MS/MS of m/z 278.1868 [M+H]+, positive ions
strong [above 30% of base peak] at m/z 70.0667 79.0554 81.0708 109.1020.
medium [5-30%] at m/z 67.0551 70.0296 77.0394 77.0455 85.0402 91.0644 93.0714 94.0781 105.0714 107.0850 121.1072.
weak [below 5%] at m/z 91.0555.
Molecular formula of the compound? C15H23N3O2. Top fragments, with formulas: 109.1020 C8H13+, 81.0708 C6H9+, 79.0554 C6H7+, 77.0394 C6H5+, 70.0667 C4H8N+. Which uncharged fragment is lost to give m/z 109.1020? C7H11N3O2. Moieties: lactam; urea. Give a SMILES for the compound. C1(=O)CN(C(=O)NC2CC23CCCCC3)CN1C1CC1. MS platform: Bruker timsTOF Pro 2. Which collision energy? 60 eV.
